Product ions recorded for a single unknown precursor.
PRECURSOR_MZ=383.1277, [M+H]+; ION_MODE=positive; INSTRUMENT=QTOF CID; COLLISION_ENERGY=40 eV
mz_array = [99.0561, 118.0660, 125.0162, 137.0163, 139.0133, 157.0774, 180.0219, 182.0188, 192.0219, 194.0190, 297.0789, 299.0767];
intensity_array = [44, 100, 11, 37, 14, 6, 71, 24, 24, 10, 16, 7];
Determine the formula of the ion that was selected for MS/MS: C20H20ClN4O2+
Notable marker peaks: 125.0162 = chlorobenzyl
From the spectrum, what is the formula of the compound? C20H19ClN4O2
Key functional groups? aniline nitrogen, urea, benzene ring, aryl chloride
Give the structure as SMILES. O=C1NCCN1Cc1ccccc1NCc1ncc(-c2ccccc2Cl)o1
